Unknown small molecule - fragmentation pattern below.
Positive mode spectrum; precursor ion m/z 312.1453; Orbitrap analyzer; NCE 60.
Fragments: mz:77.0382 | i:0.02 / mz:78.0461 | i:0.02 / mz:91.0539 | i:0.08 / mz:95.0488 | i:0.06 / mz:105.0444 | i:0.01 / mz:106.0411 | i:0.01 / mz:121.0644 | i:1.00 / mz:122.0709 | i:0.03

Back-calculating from [M+H]+, 312.1453 - 1.0073 yields a neutral mass of 311.1380 Da.
Against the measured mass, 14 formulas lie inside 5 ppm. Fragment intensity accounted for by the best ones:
C16H17N5O2 -0.6 ppm, 100%
C11H17F4N5O +3.5 ppm, 99%
C13H18FN5O3 -4.3 ppm, 100%
Candidate C16H17N5O2 preferred (-0.6 ppm, RDBE 11); candidates such as C13H18FN5O3 achieve the same coverage only with more heteroatom kinds.
So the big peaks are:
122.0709 C6H8N3+, loss of C10H10N2O2
121.0644 C8H9O+, loss of C8H9N5O; methoxybenzyl
95.0488 C6H7O+, loss of C10H11N5O
91.0539 C7H7+, loss of C9H11N5O2; benzyl/tropylium
Which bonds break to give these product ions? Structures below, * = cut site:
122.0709 *C1CCc2ncnn2C1
121.0644 *Cc1ccc(OC)cc1
95.0488 *Oc1ccc(*)cc1
91.0539 *Cc1ccc(*)cc1
Matched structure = 3-[(4-methoxyphenyl)methyl]-5-{5H,6H,7H,8H-[1,2,4]triazolo[1,5-a]pyridin-6-yl}-1,2,4-oxadiazole, C16H17N5O2, C1C(c2nc(Cc3ccc(OC)cc3)no2)CCc2ncnn21
Chiral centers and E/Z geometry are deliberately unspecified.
